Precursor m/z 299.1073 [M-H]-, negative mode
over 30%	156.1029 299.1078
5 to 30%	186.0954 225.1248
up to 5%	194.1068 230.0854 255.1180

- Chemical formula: C13H20N2O4S
- Suggested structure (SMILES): N1(CC(=O)N2CCCCC2CCC(=O)O)CSCC1=O
- Instrument: Bruker timsTOF Pro 2
- Which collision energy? 20 eV
- Collision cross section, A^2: 181.5
